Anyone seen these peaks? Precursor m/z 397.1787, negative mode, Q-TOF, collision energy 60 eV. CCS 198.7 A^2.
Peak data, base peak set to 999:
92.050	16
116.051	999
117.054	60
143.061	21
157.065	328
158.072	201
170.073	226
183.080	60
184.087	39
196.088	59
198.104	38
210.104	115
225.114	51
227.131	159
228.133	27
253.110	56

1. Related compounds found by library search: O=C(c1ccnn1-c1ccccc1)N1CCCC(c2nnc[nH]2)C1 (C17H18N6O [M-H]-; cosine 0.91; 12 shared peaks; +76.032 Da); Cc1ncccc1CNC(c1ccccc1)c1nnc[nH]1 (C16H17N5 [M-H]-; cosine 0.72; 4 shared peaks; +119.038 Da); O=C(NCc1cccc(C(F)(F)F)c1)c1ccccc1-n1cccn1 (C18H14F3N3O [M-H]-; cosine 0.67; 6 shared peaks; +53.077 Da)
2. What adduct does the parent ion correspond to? [M-H]-
3. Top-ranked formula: C23H22N6O
4. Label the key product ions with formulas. 227.131 C13H15N4-; 210.104 C13H12N3-; 196.088 C12H10N3-; 170.073 C10H8N3-; 158.072 C9H8N3-
5. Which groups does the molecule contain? amide, benzene ring, piperidine, pyrazole
6. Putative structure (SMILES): O=C(c1ccnn1-c1ccccc1)N1CCCC(c2n[nH]c(-c3ccccc3)n2)C1
7. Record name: 3-(5-phenyl-1H-1,2,4-triazol-3-yl)-1-(1-phenyl-1H-pyrazole-5-carbonyl)piperidine
